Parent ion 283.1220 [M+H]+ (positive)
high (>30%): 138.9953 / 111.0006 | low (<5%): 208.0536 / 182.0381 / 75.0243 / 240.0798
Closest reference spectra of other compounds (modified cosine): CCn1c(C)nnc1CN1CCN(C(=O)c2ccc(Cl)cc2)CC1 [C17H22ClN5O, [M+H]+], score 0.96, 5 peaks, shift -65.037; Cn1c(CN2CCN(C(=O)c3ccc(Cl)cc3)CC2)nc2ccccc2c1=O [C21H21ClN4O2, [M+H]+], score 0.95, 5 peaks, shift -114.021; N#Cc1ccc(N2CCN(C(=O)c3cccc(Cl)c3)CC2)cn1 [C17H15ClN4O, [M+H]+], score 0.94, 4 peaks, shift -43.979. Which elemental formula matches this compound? C14H19ClN2O2. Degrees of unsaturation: 6. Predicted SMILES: CC(O)CN1CCN(C(=O)c2ccc(Cl)cc2)CC1. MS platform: Bruker timsTOF Pro 2. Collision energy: 40 eV.
